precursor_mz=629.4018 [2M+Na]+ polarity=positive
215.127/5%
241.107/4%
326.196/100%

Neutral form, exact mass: 303.2059. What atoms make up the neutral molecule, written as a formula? C16H25N5O. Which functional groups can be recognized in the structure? urea; pyrrolidine; pyrimidine. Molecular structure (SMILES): O=C(NCc1cc(C)nc(N2CCCC2)n1)NC1CC1(C)C. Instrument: Bruker timsTOF Pro 2. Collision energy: stepped 20/40/60 eV. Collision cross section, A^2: 252.4.
